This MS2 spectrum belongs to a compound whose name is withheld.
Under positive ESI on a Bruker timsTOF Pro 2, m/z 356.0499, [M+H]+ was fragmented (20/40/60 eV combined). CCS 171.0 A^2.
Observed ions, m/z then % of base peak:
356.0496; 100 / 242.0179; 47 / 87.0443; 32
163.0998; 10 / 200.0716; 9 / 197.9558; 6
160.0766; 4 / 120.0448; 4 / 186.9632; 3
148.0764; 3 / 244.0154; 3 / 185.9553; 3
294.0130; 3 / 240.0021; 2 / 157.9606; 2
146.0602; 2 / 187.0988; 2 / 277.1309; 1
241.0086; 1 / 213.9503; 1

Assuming [M+H]+, what neutral mass results? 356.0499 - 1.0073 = 355.0426 Da.
The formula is C15H18BrNO4 (+2.0 ppm, RDBE 7).
Major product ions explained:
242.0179 C10H13BrNO+, loss of C5H6O3
200.0716 C12H10NO2+, loss of C3H9BrO2
197.9558 C7H5BrNO+, loss of C8H14O3
186.9632 C6H6BrNO+, loss of C9H13O3
163.0998 C10H13NO+, loss of C5H6BrO3
160.0766 C10H10NO+, loss of C5H9BrO3
148.0764 C9H10NO+, loss of C6H9BrO3
120.0448 C7H6NO+, loss of C8H13BrO3
87.0443 C4H7O2+, loss of C11H12BrNO2
The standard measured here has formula C15H18BrNO4 and structure CC1(C)CN(C(=O)C2COCCO2)c2ccc(Br)cc2O1.
